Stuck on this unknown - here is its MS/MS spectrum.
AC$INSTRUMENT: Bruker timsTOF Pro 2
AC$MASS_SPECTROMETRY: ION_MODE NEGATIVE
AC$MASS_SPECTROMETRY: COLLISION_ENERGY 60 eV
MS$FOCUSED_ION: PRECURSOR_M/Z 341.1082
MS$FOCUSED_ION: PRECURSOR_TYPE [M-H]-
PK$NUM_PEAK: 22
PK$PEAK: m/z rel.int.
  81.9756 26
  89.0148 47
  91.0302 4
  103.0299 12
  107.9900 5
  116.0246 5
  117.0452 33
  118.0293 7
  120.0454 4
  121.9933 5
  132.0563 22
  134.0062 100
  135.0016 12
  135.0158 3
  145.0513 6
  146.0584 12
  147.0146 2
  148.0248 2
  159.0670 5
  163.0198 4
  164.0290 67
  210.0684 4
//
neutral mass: 342.1150
precursor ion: C17H17N4O2S-
fragments: 164.0290 C7H6N3S-; 134.0062 C7H4NS-; 132.0563 C7H6N3-; 117.0452 C7H5N2-; 81.9756 C3NS-
formula: C17H18N4O2S
rdbe: 11
groups: amide, methoxy, nitrile, thioether, benzene ring
smiles: COc1ccc(CNC(=O)CSc2nnc(C)c(C)c2C#N)cc1
